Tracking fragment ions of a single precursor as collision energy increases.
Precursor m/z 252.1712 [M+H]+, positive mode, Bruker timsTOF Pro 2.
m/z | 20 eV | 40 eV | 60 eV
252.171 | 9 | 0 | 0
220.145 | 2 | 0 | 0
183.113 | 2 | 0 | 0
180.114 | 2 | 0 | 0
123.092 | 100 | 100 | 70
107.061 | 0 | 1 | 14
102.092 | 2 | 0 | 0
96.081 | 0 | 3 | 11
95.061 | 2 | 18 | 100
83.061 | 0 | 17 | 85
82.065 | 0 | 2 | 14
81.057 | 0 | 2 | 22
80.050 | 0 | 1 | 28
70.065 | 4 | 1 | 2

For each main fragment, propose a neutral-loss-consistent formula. 123.092 C7H11N2+; 107.061 C6H7N2+; 96.081 C6H10N+; 83.061 C4H7N2+; 82.065 C5H8N+; 81.057 C5H7N+; 80.050 C5H6N+. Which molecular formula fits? C13H21N3O2. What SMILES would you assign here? COCC1CCN1C(=O)C(C)(C)c1cnn(C)c1. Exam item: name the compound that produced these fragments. 1-[2-(methoxymethyl)azetidin-1-yl]-2-methyl-2-(1-methyl-1H-pyrazol-4-yl)propan-1-one.
